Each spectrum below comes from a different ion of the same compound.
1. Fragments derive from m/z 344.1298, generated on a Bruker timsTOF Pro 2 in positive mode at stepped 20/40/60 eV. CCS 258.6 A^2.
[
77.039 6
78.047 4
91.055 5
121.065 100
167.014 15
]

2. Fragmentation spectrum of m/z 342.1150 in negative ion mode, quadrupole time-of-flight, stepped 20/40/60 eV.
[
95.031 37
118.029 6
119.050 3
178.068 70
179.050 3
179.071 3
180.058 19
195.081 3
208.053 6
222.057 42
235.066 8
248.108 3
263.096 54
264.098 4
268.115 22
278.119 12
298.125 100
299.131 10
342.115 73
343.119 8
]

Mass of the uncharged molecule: 343.1225 from 344.1298 as [M+H]+, 343.1223 from 342.1150 as [M-H]-.
FORMULA: C19H18FNO4
FRAGMENTS: from the [M+H]+ precursor, 167.014 C8H4FO3+; 121.065 C8H9O+; 78.047 C6H6+; 77.039 C6H5+
SMILES: C(=O)(c1ccc(C(=O)O)cc1F)N(Cc1ccc(OC)cc1)C1CC1
NAME: 4-{cyclopropyl[(4-methoxyphenyl)methyl]carbamoyl}-3-fluorobenzoic acid
